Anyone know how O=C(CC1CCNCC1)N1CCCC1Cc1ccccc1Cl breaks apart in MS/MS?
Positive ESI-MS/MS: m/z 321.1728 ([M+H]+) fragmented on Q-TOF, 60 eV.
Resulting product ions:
80.0496:10 82.0653:100 83.0493:11 115.0545:6 116.0618:7 125.0155:52 126.0914:9
